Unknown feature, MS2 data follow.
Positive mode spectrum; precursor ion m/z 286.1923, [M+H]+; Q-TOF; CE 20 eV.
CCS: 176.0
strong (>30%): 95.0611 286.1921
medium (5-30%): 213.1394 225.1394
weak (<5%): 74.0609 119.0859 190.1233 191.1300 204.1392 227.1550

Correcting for [M+H]+, the parent compound comes out at 286.1923 - 1.0073 = 285.1850 Da.
Tolerance 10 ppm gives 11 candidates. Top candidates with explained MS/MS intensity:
C14H24FN3O2 -0.8 ppm, 69%
C17H23N3O +3.2 ppm, 97%
C10H20FN9 +8.6 ppm, 94%
C14H27N3OS -8.6 ppm, 69%
Formula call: C17H23N3O | +3.2 ppm | RDBE 8
My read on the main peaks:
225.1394 C15H17N2+, loss of C2H7NO
204.1392 C13H18NO+, loss of C4H6N2
95.0611 C5H7N2+, loss of C12H17NO
Putative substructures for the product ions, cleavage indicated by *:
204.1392 *CN1CCOC(c2ccc(CC)cc2)C1
95.0611 *Cc1ccnn1C
Match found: C17H23N3O / CCc1ccc(C2CN(Cc3ccnn3C)CCO2)cc1
